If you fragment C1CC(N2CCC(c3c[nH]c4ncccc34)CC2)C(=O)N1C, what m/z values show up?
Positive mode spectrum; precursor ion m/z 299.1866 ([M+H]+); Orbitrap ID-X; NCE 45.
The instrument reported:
strong at m/z 44.0495 [C2H6N+] 110.0964 [C7H12N+] 127.0865 [C6H11N2O+] 171.0918 [C11H11N2+] 179.1180 [C10H15N2O+] 228.1496 [C14H18N3+].
medium at m/z 58.0651 [C3H8N+] 84.0807 [C5H10N+] 99.0916 [C5H11N2+] 119.0604 [C7H7N2+] 120.0681 [C7H8N2+] 181.1336 [C10H17N2O+].
